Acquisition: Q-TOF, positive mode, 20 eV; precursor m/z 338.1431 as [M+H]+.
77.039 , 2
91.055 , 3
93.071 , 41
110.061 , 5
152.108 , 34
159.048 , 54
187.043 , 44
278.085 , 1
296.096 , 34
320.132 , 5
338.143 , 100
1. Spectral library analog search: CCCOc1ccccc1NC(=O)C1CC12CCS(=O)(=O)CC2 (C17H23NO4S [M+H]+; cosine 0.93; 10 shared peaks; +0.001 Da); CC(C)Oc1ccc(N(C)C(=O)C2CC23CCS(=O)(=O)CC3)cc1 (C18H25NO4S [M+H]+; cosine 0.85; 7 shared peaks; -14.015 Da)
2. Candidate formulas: C7H19ClF3N9O (+1.5 ppm), C11H22F3NO7 (+2.9 ppm), C17H23NO4S (+3.1 ppm), C11H24N5O3PS (+6.2 ppm), C18H24FNS2 (+7.1 ppm); 50 CHNOPSFCl formulas within 10 ppm
3. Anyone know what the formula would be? C17H23NO4S
4. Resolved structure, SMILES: CC(C)Oc1ccc(NC(=O)C2CC23CCS(=O)(=O)CC3)cc1
5. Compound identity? 6,6-dioxo-N-[4-(propan-2-yloxy)phenyl]-6lambda6-thiaspiro[2.5]octane-1-carboxamide
